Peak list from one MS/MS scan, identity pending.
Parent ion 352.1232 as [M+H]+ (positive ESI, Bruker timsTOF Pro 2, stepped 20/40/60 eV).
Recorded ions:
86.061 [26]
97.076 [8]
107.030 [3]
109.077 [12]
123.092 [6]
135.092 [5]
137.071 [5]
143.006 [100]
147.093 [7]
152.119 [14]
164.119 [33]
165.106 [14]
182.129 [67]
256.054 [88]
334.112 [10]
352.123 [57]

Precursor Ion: C17H20ClFN3O2+
Fragments: 256.054 C12H12ClFNO2+, 143.006 C7H5ClF+, 86.061 C4H8NO+
Formula: C17H19ClFN3O2
Groups: amide; benzene ring; pyrazole; aryl fluoride; aryl chloride
Smiles: Cc1nn(C)cc1C1OCCC1NC(=O)Cc1c(F)cccc1Cl
